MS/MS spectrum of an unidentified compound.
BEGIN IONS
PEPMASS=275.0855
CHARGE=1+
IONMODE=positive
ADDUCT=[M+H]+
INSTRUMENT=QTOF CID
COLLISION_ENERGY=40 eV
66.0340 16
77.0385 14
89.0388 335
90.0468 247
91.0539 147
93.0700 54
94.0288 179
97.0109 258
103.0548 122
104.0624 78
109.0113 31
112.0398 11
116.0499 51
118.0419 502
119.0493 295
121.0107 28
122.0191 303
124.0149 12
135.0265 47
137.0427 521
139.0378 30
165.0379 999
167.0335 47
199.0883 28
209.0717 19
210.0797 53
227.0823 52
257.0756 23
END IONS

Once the [M+H]+ adduct is accounted for, M = 275.0855 - 1.0073 = 274.0782 Da.
Note: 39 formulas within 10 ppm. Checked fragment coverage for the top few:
C11H15FN2O3S -1.9 ppm, 92%
C14H14N2O2S +2.3 ppm, 94%
C7H11FN8OS +7.9 ppm, 91%
Equal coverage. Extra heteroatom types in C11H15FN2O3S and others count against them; C14H14N2O2S stands (+2.3 ppm, RDBE 9).
With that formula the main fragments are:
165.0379 C9H9OS+, loss of C5H6N2O
137.0427 C8H9S+, loss of C6H6N2O2
122.0191 C7H6S+, loss of C7H9N2O2
119.0493 C8H7O+, loss of C6H8N2OS
118.0419 C8H6O+, loss of C6H9N2OS
90.0468 C7H6+, loss of C7H9N2O2S
89.0388 C7H5+, loss of C7H10N2O2S
Which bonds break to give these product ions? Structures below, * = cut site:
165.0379 *C(=O)c1cccc(CSC)c1
137.0427 *c1cccc(CSC)c1
122.0191 *SCc1cccc(*)c1
119.0493 *Cc1cccc(C(*)=O)c1
It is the C14H14N2O2S compound drawn as C(SC)c1cccc(C(=O)Nc2ncccc2O)c1.
